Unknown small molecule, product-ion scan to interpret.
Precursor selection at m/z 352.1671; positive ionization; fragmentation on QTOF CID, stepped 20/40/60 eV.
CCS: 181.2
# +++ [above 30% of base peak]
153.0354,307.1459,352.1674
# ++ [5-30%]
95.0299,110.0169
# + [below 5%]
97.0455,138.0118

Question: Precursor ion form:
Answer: [M+H]+
Question: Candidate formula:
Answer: C17H22FN3O4
Question: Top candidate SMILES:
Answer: COc1ccc(F)cc1C(=O)N1CCN(C2(C(N)=O)CCOC2)CC1
